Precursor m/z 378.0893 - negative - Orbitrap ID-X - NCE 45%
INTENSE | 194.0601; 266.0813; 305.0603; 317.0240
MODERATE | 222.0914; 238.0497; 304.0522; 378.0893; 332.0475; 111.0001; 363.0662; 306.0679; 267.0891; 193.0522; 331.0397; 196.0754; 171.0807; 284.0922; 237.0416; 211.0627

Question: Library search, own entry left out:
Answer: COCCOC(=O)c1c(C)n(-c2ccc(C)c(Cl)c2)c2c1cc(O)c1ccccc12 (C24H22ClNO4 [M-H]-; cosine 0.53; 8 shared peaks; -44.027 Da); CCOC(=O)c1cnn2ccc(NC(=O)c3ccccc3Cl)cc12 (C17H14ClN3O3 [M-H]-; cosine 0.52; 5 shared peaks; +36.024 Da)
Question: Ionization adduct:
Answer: [M-H]-
Question: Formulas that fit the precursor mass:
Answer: C13H28ClFNO2PS2 (-1.5 ppm), C20H20ClF2NS (-1.9 ppm), C13H14FN9O2S (-2.5 ppm), C22H18ClNO3 (-2.5 ppm), C15H24Cl2N3O2P (-4.6 ppm); 72 CHNOPSFCl formulas within 5 ppm
Question: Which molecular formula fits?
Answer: C22H18ClNO3
Question: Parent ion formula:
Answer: C22H17ClNO3-
Question: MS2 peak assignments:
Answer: 266.0813 C16H12NO3-, 222.0914 C15H12NO-, 194.0601 C13H8NO-
Question: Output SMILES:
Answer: O(CC)C(=O)C1=C(C)NC2=C(C(=O)c3ccccc32)C1c1cccc(Cl)c1
